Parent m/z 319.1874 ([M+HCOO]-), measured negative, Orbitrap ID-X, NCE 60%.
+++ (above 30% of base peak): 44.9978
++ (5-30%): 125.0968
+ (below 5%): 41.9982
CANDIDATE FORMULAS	C13H26N2O4 (-0.2 ppm), C14H27FN2S (+4.7 ppm)
FORMULA	C13H26N2O4
SMILES	C(CCCCC(=O)NCCO)CCC(=O)NCCO
NAME	Adelmidrol
